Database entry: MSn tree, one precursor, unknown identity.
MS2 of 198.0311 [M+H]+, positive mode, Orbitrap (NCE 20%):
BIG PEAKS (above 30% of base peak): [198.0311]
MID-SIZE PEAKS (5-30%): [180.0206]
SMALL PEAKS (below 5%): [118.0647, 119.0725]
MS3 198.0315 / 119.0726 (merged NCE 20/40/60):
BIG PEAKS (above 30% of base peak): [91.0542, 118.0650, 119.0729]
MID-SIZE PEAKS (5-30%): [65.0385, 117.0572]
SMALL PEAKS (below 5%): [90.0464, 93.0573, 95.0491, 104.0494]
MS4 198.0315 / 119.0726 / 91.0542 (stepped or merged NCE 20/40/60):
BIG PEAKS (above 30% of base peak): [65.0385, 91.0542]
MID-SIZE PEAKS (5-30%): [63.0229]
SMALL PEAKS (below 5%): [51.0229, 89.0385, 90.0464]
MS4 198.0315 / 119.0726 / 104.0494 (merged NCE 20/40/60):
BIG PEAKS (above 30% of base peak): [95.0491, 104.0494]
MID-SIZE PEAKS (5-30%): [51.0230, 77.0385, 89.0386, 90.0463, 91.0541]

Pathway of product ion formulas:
C9H9ClNO2+, minus CClO2 gives C8H9N+, minus CH2N gives C7H7+
C9H9ClNO2+, minus CClO2 gives C8H9N+, minus CH3 gives C7H6N+
Anyone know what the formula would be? C9H8ClNO2
Which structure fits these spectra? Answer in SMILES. O=C(O)c1cc2c(cc1Cl)NCC2
